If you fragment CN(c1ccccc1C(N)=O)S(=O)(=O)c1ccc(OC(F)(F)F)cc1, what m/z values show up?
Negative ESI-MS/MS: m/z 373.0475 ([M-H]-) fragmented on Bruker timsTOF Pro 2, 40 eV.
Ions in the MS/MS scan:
84.9906 [100] CF3O-; 161.0223 [57] C7H4F3O-; 224.9846 [41] C7H4F3O3S-; 177.0171 [17]; 176.0336 [15]; 161.0190 [8]; 224.9914 [6]
CCS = 173.6
